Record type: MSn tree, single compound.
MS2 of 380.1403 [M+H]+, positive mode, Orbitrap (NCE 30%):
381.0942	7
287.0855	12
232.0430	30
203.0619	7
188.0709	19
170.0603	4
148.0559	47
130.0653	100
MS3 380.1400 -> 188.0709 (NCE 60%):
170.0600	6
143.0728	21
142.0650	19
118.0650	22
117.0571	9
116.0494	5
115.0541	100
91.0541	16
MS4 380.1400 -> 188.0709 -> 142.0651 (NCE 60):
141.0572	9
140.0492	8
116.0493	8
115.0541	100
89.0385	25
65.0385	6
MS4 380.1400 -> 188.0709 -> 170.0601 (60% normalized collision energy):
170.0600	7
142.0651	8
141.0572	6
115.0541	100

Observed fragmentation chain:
C21H19FN3O3+ -(C10H9FN2O)-> C11H10NO2+ -(CH2O2)-> C10H8N+
C21H19FN3O3+ -(C10H9FN2O)-> C11H10NO2+ -(H2O)-> C11H8NO+
Q: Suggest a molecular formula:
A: C21H18FN3O3
Q: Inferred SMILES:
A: O=C(Cn1ccc2ccc(F)cc21)NC(Cc1c[nH]c2ccccc12)C(=O)O
